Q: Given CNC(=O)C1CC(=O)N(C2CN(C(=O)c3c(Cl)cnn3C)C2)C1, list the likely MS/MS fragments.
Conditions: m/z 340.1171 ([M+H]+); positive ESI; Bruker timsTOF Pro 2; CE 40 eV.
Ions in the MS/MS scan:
mz 199.1086 abund 13 / mz 198.0431 abund 5 "C8H9ClN3O+" / mz 181.0977 abund 10 "C9H13N2O2+" / mz 155.0820 abund 4 "C7H11N2O2+" / mz 152.0709 abund 4 "C8H10NO2+" / mz 143.0010 abund 100 "C5H4ClN2O+" / mz 140.0712 abund 11 "C7H10NO2+" / mz 126.0554 abund 42 "C6H8NO2+" / mz 122.0601 abund 6 "C7H8NO+" / mz 114.0551 abund 7 "C5H8NO2+" / mz 98.0609 abund 5 "C5H8NO+" / mz 96.0813 abund 8 "C6H10N+"
CCS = 260.3
